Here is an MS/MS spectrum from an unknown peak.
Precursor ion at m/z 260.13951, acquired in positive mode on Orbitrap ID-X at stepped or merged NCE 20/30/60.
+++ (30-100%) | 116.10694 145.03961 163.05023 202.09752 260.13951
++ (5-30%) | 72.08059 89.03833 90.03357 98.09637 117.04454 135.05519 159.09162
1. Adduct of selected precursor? [M+H]+
2. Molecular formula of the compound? C14H17N3O2
3. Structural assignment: CC1CN(C(=O)c2n[nH]c3ccccc23)CCCO1
